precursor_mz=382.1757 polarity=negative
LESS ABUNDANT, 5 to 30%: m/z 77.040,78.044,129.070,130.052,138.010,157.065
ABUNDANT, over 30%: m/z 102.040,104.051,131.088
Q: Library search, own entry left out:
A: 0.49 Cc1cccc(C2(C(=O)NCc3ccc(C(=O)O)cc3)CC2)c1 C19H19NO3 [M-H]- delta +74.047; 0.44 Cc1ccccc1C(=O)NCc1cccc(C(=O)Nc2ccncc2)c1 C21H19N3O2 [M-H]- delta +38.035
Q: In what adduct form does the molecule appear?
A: [M+HCOO]-
Q: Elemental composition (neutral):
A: C20H23N3O2
Q: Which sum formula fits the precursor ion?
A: C21H24N3O4-
Q: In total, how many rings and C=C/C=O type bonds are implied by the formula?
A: 11
Q: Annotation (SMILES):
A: Cc1ccccc1C1(CNC(=O)NC(C(N)=O)c2ccccc2)CC1
Q: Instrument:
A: Bruker timsTOF Pro 2
Q: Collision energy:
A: 60 eV
Q: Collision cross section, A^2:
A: 195.9
